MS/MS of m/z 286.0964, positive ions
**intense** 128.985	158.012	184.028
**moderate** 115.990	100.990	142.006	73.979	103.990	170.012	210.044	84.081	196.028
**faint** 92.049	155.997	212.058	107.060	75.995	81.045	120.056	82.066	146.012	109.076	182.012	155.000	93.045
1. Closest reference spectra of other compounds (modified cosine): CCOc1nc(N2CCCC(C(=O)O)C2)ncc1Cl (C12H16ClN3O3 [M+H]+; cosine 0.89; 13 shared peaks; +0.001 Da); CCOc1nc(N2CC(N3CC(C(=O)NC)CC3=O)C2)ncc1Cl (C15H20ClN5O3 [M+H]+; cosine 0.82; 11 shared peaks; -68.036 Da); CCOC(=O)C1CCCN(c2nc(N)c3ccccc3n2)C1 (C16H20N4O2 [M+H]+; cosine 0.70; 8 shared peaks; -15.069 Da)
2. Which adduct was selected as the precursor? [M+H]+
3. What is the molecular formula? C12H16ClN3O3
4. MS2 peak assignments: 184.028 C7H7ClN3O+; 158.012 C5H5ClN3O+; 142.006 C6H5ClNO+; 128.985 C4H2ClN2O+; 100.990 C3H2ClN2+
5. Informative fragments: 84.081 = tetrahydropyridinium (piperidine type)
6. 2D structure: CCOc1nc(N2CCC(C(=O)O)CC2)ncc1Cl
7. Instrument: Bruker timsTOF Pro 2
8. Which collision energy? 60 eV
9. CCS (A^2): 164.9
